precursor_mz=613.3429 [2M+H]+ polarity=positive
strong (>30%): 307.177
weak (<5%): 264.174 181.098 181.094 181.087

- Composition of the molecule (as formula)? C15H22N4O3
- What's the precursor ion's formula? C30H45N8O6+
- Key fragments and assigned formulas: 307.177 C15H23N4O3+; 181.098 C9H13N2O2+
- Present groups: lactam, urea, piperidine
- Structure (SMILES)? CCc1onc(C)c1NC(=O)N1CCCC2C(=O)N(C)CC21
- Instrument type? Bruker timsTOF Pro 2
- Energy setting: 20 eV
- Collision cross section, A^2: 244.4
